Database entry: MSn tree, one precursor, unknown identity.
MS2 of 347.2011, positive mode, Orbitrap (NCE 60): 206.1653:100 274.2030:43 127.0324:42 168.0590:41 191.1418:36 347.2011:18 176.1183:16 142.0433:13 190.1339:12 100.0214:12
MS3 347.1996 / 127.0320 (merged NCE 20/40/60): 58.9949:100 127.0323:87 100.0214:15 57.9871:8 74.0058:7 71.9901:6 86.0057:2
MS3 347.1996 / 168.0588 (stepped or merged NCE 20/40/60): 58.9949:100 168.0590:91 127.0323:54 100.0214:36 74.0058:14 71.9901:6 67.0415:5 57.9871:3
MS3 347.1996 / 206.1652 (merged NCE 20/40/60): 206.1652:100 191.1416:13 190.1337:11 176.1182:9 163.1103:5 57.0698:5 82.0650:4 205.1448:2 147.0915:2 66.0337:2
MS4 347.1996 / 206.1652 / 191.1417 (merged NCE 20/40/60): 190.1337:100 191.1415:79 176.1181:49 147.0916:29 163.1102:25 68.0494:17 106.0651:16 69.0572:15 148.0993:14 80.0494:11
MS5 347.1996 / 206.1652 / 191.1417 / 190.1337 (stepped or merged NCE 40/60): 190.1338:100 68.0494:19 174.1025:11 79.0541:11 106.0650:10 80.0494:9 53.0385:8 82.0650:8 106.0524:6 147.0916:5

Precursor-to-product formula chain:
C17H27N6S+, minus C12H20N4 gives C5H7N2S+
C17H27N6S+, minus C10H17N3 gives C7H10N3S+
C17H27N6S+, minus C5H7N3S gives C12H20N3+, minus CH3 gives C11H17N3+, minus H gives C11H16N3+
Determine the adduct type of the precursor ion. [M+H]+. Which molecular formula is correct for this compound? C17H26N6S. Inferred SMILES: N1(c2nc(C(C)(C)C)nc(C)c2C)CCN(c2nc(C)ns2)CC1.
